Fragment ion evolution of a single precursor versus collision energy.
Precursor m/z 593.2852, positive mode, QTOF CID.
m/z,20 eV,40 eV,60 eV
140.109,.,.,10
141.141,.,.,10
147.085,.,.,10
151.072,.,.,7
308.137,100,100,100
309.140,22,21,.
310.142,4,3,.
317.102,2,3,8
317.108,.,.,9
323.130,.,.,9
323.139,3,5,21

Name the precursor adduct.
[2M+Na]+
Annotate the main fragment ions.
308.137 C16H19N3NaO2+
Formula:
C16H19N3O2
Proposed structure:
Cn1cc(C(=O)Nc2ccc(OC3CCCC3)cc2)cn1
Any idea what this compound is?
N-[4-(cyclopentyloxy)phenyl]-1-methyl-1H-pyrazole-4-carboxamide
